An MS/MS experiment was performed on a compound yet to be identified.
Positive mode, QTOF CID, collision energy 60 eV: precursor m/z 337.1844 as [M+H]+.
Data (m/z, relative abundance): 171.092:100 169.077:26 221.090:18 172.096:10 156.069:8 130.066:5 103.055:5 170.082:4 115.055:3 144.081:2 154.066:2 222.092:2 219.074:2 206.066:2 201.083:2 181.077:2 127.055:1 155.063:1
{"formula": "C17H22F2N4O", "smiles": "CCN(CC)C(=O)NC(Cc1nccn1C(F)F)c1ccccc1"}
